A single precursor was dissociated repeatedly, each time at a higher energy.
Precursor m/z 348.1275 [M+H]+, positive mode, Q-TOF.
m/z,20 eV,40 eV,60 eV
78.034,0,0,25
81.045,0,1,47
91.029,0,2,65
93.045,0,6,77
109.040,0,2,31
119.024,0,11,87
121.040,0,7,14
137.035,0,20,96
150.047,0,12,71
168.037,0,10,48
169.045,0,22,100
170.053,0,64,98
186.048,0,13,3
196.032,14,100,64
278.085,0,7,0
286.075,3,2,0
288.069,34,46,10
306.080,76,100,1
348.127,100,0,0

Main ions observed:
306.080 C13H10F2N5O2+; 288.069 C13H8F2N5O+; 196.032 C8H4F2N3O+; 170.053 C7H6F2N3+; 168.037 C7H4F2N3+; 150.047 C7H5FN3+; 137.035 C6H5N2O2+; 121.040 C6H5N2O+
Which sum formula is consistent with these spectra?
C16H15F2N5O2
SMILES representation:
CC(C)Oc1ncccc1NC(=O)c1ccc2nnc(C(F)F)n2c1
